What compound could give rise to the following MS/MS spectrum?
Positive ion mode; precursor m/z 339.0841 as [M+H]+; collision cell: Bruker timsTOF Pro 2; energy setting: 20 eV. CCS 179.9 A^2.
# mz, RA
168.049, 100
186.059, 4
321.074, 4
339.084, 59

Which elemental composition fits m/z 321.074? C15H17N2O2S2+
Give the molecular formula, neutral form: C15H18N2O3S2
Inferred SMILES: CC(C)(C)c1nc(C(=O)Nc2ccccc2S(C)(=O)=O)cs1
